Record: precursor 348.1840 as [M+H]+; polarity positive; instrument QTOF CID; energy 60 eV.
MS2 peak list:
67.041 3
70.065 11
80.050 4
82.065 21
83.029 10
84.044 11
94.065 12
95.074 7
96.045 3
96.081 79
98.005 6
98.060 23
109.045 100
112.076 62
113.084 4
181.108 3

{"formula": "C17H22FN5O2", "fragments": "112.076 C6H10NO+, 109.045 C7H6F+, 98.060 C5H8NO+, 96.081 C6H10N+, 94.065 C6H8N+, 84.044 C4H6NO+, 82.065 C5H8N+, 70.065 C4H8N+", "rdbe": "9", "smiles": "CN(Cc1ccccc1F)C(=O)CN1CCC(O)(Cn2ccnn2)C1"}
